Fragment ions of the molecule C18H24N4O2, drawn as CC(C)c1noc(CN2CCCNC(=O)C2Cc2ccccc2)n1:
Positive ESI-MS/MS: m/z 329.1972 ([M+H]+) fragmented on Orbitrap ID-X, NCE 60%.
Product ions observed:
{"mz_array": [44.050, 55.029, 58.065, 70.065, 72.081, 79.054, 91.055, 105.070, 117.070, 129.070, 131.074, 132.081, 134.097, 144.081, 146.097, 160.113], "intensity_array": [48, 8, 7, 13, 4, 4, 5, 100, 6, 17, 7, 16, 17, 10, 67, 6], "ann": ["C2H6N+", "C2H3N2+", "C3H8N+", "C4H8N+", "C4H10N+", "C6H7+", "C7H7+", "C8H9+", "C9H9+", "C10H9+", "C9H9N+", "C9H10N+", "C9H12N+", "C10H10N+", "C10H12N+", "C11H14N+"]}
